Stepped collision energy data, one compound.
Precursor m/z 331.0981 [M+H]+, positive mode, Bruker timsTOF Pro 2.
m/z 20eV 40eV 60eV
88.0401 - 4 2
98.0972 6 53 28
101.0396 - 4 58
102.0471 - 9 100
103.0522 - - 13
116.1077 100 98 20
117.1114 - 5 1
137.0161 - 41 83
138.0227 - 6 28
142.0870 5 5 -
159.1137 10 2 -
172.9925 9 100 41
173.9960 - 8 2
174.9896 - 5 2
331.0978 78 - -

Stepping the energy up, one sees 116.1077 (C6H14NO+) lose its lead to 102.0471 (C8H6+).
FRAGMENTS	172.9925 C8H7Cl2+; 137.0161 C8H6Cl+; 116.1077 C6H14NO+; 102.0471 C8H6+; 101.0396 C8H5+; 98.0972 C6H12N+
FORMULA	C15H20Cl2N2O2
SMILES	CC(NC(=O)N1CCCC(CO)C1)c1ccc(Cl)cc1Cl
